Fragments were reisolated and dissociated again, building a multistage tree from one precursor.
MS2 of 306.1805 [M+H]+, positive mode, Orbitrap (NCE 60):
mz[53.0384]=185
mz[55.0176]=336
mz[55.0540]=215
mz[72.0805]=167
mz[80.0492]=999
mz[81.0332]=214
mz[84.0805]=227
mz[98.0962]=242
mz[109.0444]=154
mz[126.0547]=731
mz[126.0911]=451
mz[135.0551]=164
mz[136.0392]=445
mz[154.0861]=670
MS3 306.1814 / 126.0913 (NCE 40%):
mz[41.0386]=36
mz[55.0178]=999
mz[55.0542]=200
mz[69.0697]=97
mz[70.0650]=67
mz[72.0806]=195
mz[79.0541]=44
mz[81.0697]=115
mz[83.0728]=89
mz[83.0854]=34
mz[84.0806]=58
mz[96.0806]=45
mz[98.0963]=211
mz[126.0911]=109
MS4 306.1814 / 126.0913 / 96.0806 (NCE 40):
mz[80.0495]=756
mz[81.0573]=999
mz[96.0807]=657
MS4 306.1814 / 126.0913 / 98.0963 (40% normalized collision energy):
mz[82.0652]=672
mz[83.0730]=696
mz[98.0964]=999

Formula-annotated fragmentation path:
C16H24N3O3+, minus C9H12N2O2 gives C7H12NO+, minus CH2O gives C6H10N+
C16H24N3O3+, minus C9H12N2O2 gives C7H12NO+, minus CO gives C6H12N+
Formula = C16H23N3O3
Smiles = CCOc1cccc(CC(=O)NC2CCC(=O)NC2(C)C)n1
